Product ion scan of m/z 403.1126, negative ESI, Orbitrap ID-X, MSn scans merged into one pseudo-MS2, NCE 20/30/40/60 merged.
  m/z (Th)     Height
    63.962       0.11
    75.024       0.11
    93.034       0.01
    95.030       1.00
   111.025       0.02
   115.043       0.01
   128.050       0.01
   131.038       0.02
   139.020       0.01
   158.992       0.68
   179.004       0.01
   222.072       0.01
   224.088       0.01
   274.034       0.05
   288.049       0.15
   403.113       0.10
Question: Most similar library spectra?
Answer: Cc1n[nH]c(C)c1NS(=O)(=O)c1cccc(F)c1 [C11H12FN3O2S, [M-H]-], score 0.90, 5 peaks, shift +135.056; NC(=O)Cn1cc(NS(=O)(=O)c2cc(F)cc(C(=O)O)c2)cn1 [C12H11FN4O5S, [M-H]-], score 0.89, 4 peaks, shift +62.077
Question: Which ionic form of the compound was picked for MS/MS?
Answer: [M-H]-
Question: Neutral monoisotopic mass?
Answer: 404.1206
Question: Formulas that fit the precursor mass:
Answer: C12H25FN4O6S2 (-0.2 ppm), C31H16O (-0.6 ppm), C20H21FN2O4S (-1.8 ppm), C14H23ClF6O4 (+2.4 ppm), C10H17ClF4N10O (-3.1 ppm); 95 CHNOPSFCl formulas within 5 ppm
Question: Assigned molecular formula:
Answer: C20H21FN2O4S
Question: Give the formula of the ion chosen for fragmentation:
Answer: C20H20FN2O4S-
Question: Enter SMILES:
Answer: COCCCNC(=O)Cn1cc(S(=O)(=O)c2ccc(F)cc2)c2ccccc21
